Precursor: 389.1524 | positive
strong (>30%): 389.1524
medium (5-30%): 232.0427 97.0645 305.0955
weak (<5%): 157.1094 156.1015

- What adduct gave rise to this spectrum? [M+H]+
- Formula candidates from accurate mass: C20H24N2O4S (-1.4 ppm), C22H25ClO4 (+2.5 ppm), C10H26Cl2N10S (+3.0 ppm), C16H27ClF2O6 (-3.3 ppm), C19H22FN4O2P (-3.4 ppm); 64 CHNOPSFCl formulas within 5 ppm
- Formula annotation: C20H24N2O4S
- What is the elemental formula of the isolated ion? C20H25N2O4S+
- Main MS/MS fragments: 305.0955 C15H17N2O3S+; 232.0427 C12H10NO2S+; 97.0645 C6H9O+
- double_bond_equivalents: 10
- List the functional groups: ester; methoxy; tertiary amine; benzene ring; morpholine; thiazole
- SMILES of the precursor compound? COC(=O)c1ccc(-c2nc(CN3CCOC(C4CCCO4)C3)cs2)cc1
- Instrument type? Orbitrap ID-X
- Which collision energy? NCE 20
